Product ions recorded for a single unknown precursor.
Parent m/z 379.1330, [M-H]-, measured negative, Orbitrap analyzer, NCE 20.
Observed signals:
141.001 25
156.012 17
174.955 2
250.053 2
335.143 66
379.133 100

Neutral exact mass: 380.1406. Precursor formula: C18H23N2O5S-. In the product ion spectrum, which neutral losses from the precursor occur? CO2 (carbon dioxide) to 335.143. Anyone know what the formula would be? C18H24N2O5S. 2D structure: N(C(=O)C1CCN(S(=O)(=O)c2ccc(C(=O)O)cc2)CC1)C(C)CC=C.
